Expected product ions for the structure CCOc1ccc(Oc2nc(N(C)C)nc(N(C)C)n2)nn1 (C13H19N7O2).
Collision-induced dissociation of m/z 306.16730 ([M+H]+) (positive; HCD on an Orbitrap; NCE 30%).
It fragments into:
mz,intensity,formula
72.04419,8,
96.05541,20,
165.07703,3,C7H9N4O+
166.10866,7,C7H12N5+
184.11928,10,C7H14N5O+
193.10832,20,
233.07826,2,C9H9N6O2+
261.10941,100,C11H13N6O2+
278.13617,6,C11H16N7O2+
306.16745,45,C13H20N7O2+
